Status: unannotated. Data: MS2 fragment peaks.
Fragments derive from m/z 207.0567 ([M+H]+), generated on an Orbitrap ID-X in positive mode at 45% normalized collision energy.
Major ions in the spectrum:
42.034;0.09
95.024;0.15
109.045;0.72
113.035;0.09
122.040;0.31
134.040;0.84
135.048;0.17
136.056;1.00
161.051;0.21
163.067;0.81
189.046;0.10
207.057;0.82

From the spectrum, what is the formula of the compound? C10H7FN2O2
Write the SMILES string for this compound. O=C(O)c1cncn1-c1ccc(F)cc1
